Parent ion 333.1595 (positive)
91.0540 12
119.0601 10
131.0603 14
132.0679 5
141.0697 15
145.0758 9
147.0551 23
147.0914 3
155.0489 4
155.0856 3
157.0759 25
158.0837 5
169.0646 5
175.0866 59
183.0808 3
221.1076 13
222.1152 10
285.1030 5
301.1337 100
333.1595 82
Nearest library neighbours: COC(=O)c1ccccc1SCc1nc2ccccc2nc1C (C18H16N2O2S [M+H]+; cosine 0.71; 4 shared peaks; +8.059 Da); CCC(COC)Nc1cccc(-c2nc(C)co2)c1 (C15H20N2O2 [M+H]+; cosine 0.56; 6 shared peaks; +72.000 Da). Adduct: [M+H]+. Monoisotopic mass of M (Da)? 332.1525. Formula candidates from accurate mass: C21H20N2O2 (-0.8 ppm), C12H26ClFN2O5 (+2.4 ppm), C15H26Cl2N4 (-3.7 ppm); 24 CHNOPSFCl formulas within 5 ppm. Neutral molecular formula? C21H20N2O2. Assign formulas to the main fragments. 301.1337 C20H17N2O+; 175.0866 C10H11N2O+; 157.0759 C10H9N2+; 147.0551 C8H7N2O+; 141.0697 C11H9+. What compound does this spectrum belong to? 2-(methoxymethyl)-1-[2-(1-naphthyloxy)ethyl]-1H-benzimidazole. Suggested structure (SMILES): COCc1nc2ccccc2n1CCOc1cccc2ccccc12. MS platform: Orbitrap ID-X. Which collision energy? stepped or merged NCE 20/30/60.
